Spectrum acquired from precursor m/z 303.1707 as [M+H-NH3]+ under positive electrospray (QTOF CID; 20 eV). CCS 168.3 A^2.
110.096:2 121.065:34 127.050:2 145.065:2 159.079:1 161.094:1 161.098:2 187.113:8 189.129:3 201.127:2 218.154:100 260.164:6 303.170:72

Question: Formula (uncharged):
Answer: C17H25N3O3
Question: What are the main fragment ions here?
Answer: 260.164 C16H22NO2+; 218.154 C14H20NO+; 189.129 C13H17O+; 187.113 C13H15O+; 121.065 C8H9O+
Question: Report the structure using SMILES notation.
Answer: COc1ccc(C2CCCCCN2CCC(=O)NC(N)=O)cc1
